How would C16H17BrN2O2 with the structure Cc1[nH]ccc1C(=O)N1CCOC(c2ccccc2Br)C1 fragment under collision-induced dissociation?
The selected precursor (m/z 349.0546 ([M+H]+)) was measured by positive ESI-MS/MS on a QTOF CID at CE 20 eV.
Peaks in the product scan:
108.0446:100,242.0174:26,262.0230:9,267.9970:6,331.0446:4,349.0548:71
